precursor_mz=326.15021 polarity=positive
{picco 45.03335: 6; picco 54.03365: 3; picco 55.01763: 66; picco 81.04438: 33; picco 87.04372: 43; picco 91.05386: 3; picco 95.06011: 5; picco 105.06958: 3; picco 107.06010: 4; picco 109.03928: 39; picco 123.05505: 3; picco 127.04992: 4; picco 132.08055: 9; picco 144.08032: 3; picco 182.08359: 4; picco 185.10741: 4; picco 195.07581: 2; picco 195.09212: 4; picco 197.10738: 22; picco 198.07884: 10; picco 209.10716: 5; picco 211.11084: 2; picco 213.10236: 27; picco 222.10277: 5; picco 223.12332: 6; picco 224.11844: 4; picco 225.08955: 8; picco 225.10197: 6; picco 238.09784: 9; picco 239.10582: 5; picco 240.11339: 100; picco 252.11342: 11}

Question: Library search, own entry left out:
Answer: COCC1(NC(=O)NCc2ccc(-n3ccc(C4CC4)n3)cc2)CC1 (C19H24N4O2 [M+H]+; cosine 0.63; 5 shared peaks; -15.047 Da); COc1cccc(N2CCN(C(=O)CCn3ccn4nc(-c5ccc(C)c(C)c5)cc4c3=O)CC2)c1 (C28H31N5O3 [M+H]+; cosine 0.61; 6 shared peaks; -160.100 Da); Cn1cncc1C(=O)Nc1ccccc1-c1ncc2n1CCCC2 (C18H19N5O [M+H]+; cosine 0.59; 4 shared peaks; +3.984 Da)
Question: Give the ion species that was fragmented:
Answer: [M+H]+
Question: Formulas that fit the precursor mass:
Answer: C10H21ClFN7O2 (0.0 ppm), C18H19N3O3 (+0.9 ppm), C10H23N5O5S (+2.9 ppm), C14H23F3NO2P (+3.3 ppm); 20 CHNOPSFCl formulas within 5 ppm
Question: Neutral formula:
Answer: C18H19N3O3
Question: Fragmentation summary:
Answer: 252.11342 C15H14N3O+; 240.11339 C14H14N3O+; 238.09784 C14H12N3O+; 87.04372 C4H7O2+; 55.01763 C3H3O+
Question: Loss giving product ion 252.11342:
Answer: C3H6O2
Question: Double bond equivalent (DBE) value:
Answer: 11
Question: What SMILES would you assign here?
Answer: COC(=O)CCn1ccn2nc(-c3ccc(C)c(C)c3)cc2c1=O
Question: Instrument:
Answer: Orbitrap ID-X
Question: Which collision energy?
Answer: NCE 60%
